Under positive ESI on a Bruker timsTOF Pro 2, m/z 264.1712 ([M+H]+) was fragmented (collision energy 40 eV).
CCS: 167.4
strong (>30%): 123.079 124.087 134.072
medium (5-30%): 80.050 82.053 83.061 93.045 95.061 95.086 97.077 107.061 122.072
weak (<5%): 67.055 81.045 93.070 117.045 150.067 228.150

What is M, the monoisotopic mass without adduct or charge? 263.1634. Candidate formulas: C14H21N3O2 (+2.1 ppm), C11H22FN3O3 (-2.3 ppm), C12H26NO3P (-4.2 ppm), C9H22ClN7 (+5.3 ppm); 7 CHNOPSFCl formulas within 10 ppm. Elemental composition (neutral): C14H21N3O2. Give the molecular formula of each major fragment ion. 134.072 C7H8N3+, 124.087 C6H10N3+, 123.079 C8H11O+. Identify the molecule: 2-cyclohexyl-2-hydroxy-N-[(2-methylpyrimidin-4-yl)methyl]acetamide. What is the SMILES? Cc1nccc(CNC(=O)C(O)C2CCCCC2)n1.
